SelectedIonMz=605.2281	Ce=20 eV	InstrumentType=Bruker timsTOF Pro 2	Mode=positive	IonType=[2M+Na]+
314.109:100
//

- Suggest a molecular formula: C12H16F3N3O2
- The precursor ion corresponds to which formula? C24H32F6N6NaO4+
